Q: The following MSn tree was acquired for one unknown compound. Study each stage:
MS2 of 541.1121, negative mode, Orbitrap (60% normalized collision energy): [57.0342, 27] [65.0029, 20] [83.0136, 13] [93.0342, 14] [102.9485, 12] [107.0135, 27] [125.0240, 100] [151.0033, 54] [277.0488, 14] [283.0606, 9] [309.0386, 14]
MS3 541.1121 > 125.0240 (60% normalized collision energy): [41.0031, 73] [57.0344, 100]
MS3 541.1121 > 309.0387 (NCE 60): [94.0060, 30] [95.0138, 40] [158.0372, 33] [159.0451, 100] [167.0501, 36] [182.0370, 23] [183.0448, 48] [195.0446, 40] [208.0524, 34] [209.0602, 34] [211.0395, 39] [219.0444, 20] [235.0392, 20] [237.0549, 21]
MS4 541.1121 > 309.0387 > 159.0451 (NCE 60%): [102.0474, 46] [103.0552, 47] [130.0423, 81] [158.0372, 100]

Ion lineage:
C30H21O10- -(C24H16O7)-> C6H5O3-
C30H21O10- -(C13H12O4)-> C17H9O6- -(C7H2O4)-> C10H7O2-
Q: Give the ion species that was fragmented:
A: [M-H]-
Q: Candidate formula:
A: C30H22O10
Q: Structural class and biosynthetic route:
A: Shikimates and Phenylpropanoids / Flavonoids / Flavanones
Q: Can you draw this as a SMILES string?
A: O=C1c2c(O)cc(O)cc2OC(c2ccc(O)cc2)C1C1C(=O)c2c(O)cc(O)cc2OC1c1ccc(O)cc1
Q: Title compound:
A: Chamaejasmine
